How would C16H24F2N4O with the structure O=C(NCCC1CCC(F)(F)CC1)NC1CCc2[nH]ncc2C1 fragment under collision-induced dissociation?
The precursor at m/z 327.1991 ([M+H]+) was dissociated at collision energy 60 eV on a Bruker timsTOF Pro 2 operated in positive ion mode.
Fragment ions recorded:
77.039/15|79.055/7 C6H7+|80.050/8 C5H6N+|81.045/11 C4H5N2+|81.058/5|85.045/4 C5H6F+|93.058/4|94.066/45 C6H8N+|104.050/9 C7H6N+|106.053/5 C6H6N2+|121.077/100 C7H9N2+|164.083/4 C8H10N3O+
CCS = 173.4
